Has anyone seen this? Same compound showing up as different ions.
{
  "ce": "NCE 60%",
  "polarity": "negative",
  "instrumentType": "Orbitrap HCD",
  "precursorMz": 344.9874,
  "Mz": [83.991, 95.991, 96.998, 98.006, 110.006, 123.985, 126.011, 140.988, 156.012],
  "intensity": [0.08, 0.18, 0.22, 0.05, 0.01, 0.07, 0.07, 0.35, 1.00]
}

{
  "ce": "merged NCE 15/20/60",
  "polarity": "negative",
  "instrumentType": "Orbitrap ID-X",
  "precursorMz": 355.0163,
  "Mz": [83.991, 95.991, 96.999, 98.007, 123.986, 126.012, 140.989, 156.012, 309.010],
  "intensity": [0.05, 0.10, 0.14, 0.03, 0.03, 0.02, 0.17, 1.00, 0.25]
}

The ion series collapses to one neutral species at 310.0180 from 344.9874 as [M+Cl]-; 310.0181 from 355.0163 as [M+HCOO]-.
{"formula": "C13H11ClN2O3S", "fragments": "from the [M+HCOO]- precursor, 309.010 C13H10ClN2O3S-, 156.012 C6H6NO2S-, 96.999 C4H3NS-, 95.991 C4H2NS-", "smiles": "COC(=O)c1sccc1NC(=O)Nc1ccc(Cl)cc1", "name": "methyl 3-{[(4-chloroanilino)carbonyl]amino}-2-thiophenecarboxylate"}
